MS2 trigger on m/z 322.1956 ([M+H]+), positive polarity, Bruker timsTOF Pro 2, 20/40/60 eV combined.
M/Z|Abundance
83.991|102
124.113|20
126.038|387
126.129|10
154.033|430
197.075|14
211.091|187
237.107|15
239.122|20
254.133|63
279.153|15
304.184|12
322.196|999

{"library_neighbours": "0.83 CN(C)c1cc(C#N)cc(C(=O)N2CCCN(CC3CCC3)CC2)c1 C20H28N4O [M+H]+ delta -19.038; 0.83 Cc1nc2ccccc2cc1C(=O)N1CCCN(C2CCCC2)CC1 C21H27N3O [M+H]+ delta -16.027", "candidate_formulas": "C14H28FN3O2S (-0.9 ppm), C17H27N3OS (+2.6 ppm), C18H28NO2P (+8.0 ppm); 19 CHNOPSFCl formulas within 10 ppm", "formula": "C17H27N3OS", "smiles": "CC(C)c1ncc(C(=O)N2CCCN(C3CCCC3)CC2)s1"}
